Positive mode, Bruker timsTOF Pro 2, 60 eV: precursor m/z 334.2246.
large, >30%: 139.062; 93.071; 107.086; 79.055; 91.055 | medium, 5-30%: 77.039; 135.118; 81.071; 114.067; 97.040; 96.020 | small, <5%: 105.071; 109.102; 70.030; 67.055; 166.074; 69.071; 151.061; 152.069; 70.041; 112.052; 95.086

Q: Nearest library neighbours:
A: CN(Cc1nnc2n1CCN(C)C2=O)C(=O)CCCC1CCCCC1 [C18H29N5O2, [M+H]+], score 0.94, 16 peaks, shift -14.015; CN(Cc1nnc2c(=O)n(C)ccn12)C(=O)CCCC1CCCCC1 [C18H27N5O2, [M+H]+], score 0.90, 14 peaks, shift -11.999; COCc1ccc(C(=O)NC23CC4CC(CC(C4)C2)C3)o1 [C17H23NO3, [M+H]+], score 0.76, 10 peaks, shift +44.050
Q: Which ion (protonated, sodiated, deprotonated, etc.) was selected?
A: [M+H]+
Q: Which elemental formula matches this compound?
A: C17H27N5O2
Q: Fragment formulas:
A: 139.062 C5H7N4O+, 107.086 C8H11+, 93.071 C7H9+
Q: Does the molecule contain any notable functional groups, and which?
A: amide, lactam
Q: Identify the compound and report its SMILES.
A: CN(Cc1nnc2n1CCNC2=O)C(=O)CCCC1CCCCC1
